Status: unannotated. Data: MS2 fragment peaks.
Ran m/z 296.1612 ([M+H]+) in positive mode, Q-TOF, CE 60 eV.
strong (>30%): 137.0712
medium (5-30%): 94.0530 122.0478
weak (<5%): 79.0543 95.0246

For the [M+H]+ case the neutral comes to 296.1612 - 1.0073 = 295.1539 Da.
formula_candidates=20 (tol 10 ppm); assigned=C14H21N3O4; error=+2.4 ppm; rdbe=6
Fragment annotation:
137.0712 C7H9N2O+, loss of C7H13NO3
122.0478 C6H6N2O+, loss of C8H16NO3
94.0530 C5H6N2+, loss of C9H16NO4
Bond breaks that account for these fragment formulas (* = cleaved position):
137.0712 *C(=O)c1cc(C(C)C)nn1*
122.0478 *C(=O)c1cc(*)nn1CC
94.0530 *c1cc(*)n(CC)n1
With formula C14H21N3O4, the structure that explains the spectrum is CCn1nc(C(C)C)cc1C(=O)N1CCOC(C(=O)O)C1.
